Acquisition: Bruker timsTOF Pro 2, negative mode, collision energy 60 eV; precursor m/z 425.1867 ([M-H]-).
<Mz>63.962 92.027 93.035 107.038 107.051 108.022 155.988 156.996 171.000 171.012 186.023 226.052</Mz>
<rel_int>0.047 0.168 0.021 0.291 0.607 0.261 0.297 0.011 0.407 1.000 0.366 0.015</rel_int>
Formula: C19H30N4O5S
Smiles: COc1ccc(S(=O)(=O)NC(C(=O)NCCN2CCN(C)C(=O)C2)C(C)C)cc1
Name: (2S)-2-(4-methoxybenzenesulfonamido)-3-methyl-N-[2-(4-methyl-3-oxopiperazin-1-yl)ethyl]butanamide
